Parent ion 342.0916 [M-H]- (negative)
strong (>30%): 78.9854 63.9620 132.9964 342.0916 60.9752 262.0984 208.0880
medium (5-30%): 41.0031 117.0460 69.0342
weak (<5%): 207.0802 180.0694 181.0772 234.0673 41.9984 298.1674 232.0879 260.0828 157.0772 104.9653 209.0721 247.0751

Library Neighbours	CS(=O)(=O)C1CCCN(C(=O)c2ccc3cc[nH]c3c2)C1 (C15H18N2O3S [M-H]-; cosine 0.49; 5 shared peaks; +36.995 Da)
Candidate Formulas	C17H17N3O3S (-0.5 ppm), C14H21ClF3NOS (+1.2 ppm), C12H24Cl2N3O2P (+1.6 ppm); 39 CHNOPSFCl formulas within 5 ppm
Formula	C17H17N3O3S
Smiles	CS(=O)(=O)CCC(=O)Nc1ccc(-n2cnc3ccccc32)cc1
Instrument	Orbitrap ID-X, MSn scans merged into one pseudo-MS2
Collision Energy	stepped or merged NCE 20/30/40/60
